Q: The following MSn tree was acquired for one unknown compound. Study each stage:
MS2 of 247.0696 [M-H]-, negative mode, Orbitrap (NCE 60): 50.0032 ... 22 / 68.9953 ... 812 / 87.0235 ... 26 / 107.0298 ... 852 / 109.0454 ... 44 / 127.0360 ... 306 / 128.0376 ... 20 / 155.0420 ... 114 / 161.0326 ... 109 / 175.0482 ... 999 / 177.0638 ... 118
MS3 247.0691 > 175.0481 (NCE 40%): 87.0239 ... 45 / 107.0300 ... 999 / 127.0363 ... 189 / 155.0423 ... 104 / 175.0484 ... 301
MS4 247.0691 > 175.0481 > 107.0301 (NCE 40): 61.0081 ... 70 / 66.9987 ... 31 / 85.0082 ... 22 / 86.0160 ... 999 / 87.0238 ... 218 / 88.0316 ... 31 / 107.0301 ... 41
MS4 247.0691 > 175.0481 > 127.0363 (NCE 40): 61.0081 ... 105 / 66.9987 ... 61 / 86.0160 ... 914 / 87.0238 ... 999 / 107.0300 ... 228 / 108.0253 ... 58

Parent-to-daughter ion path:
C10H10F3N2O2- -(C3H4O2)-> C7H6F3N2- -(FHN2)-> C7H5F2-
Question: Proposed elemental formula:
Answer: C10H11F3N2O2
Question: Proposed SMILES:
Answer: CC(C(=O)O)n1nc(C(F)(F)F)cc1C1CC1
